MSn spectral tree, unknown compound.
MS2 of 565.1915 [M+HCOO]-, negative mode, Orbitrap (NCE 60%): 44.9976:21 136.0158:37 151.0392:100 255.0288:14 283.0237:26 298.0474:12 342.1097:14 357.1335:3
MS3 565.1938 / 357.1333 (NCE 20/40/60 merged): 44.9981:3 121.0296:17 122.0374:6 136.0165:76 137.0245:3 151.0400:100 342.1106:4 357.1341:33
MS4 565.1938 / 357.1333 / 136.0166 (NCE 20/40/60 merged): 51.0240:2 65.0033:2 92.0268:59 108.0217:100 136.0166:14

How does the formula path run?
C27H33O13-, minus C7H12O7 gives C20H21O6-, minus C13H17O3 gives C7H4O3-
FORMULA	C26H32O11
CLASS	Lignans, neolignans and related compounds / Lignan glycosides
SMILES	C1(O)C(Oc2ccc(C3OCC4C(c5ccc(O)c(OC)c5)OCC34)cc2OC)OC(CO)C(O)C1O
NAME	Epipinoresinol-4'-O-|A-D-glucoside
REPORTED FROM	Cistanche tubulosa, Cistanche phelypaea and 14 more
